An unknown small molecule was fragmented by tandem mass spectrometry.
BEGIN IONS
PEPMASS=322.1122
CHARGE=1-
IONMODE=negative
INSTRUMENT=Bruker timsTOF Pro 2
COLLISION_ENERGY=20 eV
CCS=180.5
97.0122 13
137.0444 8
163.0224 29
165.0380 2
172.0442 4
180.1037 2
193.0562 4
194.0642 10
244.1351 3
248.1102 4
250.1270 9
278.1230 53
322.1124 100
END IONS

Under [M-H]-, neutral M equals 322.1122 + 1.0073 = 323.1195 Da.
Candidates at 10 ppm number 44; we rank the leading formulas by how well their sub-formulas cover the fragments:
C16H21NO4S +1.1 ppm, 100%
C10H22N5O3PS +4.3 ppm, 100%
C9H18FN7O3S +5.8 ppm, 100%
Tie-break: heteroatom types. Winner C16H21NO4S (+1.1 ppm, RDBE 7); runner-up C10H22N5O3PS needs more element kinds.
Here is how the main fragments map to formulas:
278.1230 C15H20NO2S-, loss of carbon dioxide (CO2)
250.1270 C14H20NOS-, loss of C2O3
248.1102 C14H18NOS-, loss of C2H2O3
194.0642 C10H12NOS-, loss of C6H8O3
163.0224 C9H7OS-, loss of C7H13NO3
137.0444 C8H9S-, loss of C8H11NO4
97.0122 C5H5S-, loss of C11H15NO4
Q: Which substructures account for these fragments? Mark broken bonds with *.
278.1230 *CN(C(=O)C1CC1c1sccc1C)C1CCOCC1
194.0642 *CN(*)C(=O)C1CC1c1sccc1C
163.0224 *C(=O)C1CC1c1sccc1C
137.0444 *C1CC1c1sccc1C
This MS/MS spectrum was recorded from OC(=O)CN(C(=O)C1CC1c1sccc1C)C1CCOCC1, which has the formula C16H21NO4S.
